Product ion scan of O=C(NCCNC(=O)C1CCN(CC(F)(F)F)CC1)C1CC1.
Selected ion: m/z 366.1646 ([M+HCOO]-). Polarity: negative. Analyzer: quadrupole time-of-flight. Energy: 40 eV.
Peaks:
300.1527 ... 100 [C14H20F2N3O2-]
84.0455 ... 16 [C4H6NO-]
320.1602 ... 15 [C14H21F3N3O2-]
127.0861 ... 12 [C6H11N2O-]
320.1667 ... 6
169.0792 ... 5
189.0837 ... 5
189.0877 ... 2
149.0708 ... 2 [C8H9N2O-]
169.0759 ... 2
CCS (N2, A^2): 187.1
